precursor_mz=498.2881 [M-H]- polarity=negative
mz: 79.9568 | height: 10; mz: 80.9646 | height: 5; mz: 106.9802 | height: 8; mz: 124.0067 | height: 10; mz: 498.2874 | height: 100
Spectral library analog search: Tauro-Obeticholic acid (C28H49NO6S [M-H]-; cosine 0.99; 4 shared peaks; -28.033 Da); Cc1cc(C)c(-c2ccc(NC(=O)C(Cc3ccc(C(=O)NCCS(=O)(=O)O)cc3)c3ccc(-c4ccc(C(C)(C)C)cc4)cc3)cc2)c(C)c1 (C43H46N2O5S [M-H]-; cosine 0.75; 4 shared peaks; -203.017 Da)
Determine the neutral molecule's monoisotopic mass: 499.2968
Candidate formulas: C23H42F4N3O2P (+0.6 ppm), C21H39FN9O2P (+1.1 ppm), C19H40ClF2N9O2 (-1.6 ppm), C26H45NO6S (-2.8 ppm), C22H41F4N5OS (-2.8 ppm); 51 CHNOPSFCl formulas within 5 ppm
Formula: C26H45NO6S
Looking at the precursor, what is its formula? C26H44NO6S-
Annotate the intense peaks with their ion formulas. 124.0067 C2H6NO3S-, 106.9802 C2H3O3S-, 79.9568 O3S-
Biosynthetic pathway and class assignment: Terpenoids / Steroids / Cholane steroids
Translate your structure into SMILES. C(C)(CCC(=O)NCCS(=O)(=O)O)C1CCC2C3C(O)CC4CC(O)CCC4(C)C3CCC12C
Which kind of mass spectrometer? Orbitrap ID-X
Collision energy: NCE 60%
